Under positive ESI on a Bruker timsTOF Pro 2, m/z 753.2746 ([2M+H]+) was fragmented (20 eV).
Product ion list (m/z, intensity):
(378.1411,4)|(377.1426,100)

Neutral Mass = 376.1347
Formula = C18H18F2N4O3
Precursor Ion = C36H37F4N8O6+
Rdbe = 11
